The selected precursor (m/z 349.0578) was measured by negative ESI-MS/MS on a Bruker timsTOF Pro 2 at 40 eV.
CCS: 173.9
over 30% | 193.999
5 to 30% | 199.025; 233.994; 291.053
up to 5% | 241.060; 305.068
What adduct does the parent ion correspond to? [M-H]-. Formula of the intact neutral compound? C14H14ClF3N2O3. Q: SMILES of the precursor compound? CN(CC(=O)Nc1ccc(Cl)c(C(F)(F)F)c1)C1CCOC1=O.
